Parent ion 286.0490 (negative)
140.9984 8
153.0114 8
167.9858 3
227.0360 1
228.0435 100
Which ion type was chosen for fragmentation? [M-H]-
From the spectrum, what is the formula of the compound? C12H14ClNO5
Calculated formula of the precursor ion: C12H13ClNO5-
Determine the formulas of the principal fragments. 228.0435 C10H11ClNO3-, 167.9858 C7H3ClNO2-, 153.0114 C8H6ClO-
Precursor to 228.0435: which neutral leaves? C2H2O2
Identify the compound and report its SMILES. COC(C)C(=O)Nc1ccc(OCC(=O)O)c(Cl)c1
Exam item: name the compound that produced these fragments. 2-[2-chloro-4-(2-methoxypropanamido)phenoxy]acetic acid
Instrument: Bruker timsTOF Pro 2
CE: stepped 20/40/60 eV
CCS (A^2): 175.4
